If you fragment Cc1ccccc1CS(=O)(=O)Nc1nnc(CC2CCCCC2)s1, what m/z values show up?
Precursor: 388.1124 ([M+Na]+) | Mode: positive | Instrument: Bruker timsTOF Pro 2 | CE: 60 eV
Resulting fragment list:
Peak m/z,rel. int.,label
77.038,19,C6H5+
79.052,4,
79.058,4,
83.049,12,
103.055,25,C8H7+
105.070,100,C8H9+
120.079,6,
135.057,3,
139.088,12,
194.080,9,
217.090,10,
261.103,9,
CCS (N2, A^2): 200.0
